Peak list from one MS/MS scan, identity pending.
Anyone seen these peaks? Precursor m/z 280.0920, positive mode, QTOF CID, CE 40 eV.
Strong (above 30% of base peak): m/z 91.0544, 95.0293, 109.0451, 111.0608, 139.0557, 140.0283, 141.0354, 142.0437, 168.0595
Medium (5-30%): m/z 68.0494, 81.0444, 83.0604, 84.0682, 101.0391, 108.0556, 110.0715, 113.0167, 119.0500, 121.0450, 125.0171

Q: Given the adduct [M+H]+, what is the neutral mass? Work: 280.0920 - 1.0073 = 279.0847 Da.
Of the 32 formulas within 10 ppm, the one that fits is C13H14FN3OS (+2.0 ppm, RDBE 8).
Peak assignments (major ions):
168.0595 C7H10N3S+, loss of C6H5FO
142.0437 C5H8N3S+, loss of C8H7FO
140.0283 C5H6N3S+, loss of C8H9FO
111.0608 C7H8F+, loss of C6H7N3OS
109.0451 C7H6F+, loss of C6H9N3OS; fluorobenzyl
95.0293 C6H4F+, loss of C7H11N3OS
91.0544 C7H7+, loss of C6H8FN3OS
Structure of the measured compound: 3-cyclopropyl-5-{[2-(3-fluorophenoxy)ethyl]sulfanyl}-4H-1,2,4-triazole, C13H14FN3OS, Fc1cccc(OCCSc2nnc(C3CC3)[nH]2)c1.
